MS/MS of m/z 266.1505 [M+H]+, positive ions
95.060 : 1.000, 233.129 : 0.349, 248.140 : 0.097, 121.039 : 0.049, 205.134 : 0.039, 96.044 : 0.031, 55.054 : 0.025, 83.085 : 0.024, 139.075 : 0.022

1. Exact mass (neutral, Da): 265.1426
2. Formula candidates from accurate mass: C10H20FN3O4 (-2.1 ppm), C13H19N3O3 (+2.2 ppm), C11H21F2N3S (+3.0 ppm); 5 CHNOPSFCl formulas within 5 ppm
3. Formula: C13H19N3O3
4. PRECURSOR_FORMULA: C13H20N3O3+
5. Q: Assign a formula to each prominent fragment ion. 248.140 C13H18N3O2+; 233.129 C13H17N2O2+; 205.134 C12H17N2O+; 121.039 C6H5N2O+; 96.044 C5H6NO+; 95.060 C5H7N2+
6. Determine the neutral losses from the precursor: H2O (water) to 248.140
7. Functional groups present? amide; pyridine
8. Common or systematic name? pyroxamide
9. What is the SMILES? O=C(CCCCCCC(=O)Nc1cccnc1)NO
10. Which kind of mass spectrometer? Orbitrap ID-X
11. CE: 30% (normalized)
